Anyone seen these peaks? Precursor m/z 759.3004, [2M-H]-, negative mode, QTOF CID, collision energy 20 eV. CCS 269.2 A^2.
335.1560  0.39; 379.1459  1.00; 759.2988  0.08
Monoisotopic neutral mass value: 380.1536
Formula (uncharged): C22H21FN2O3
Structure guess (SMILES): c1ccccc1C1(C(=O)O)CCN(C(=O)Cc2c[nH]c3ccc(F)cc23)CC1
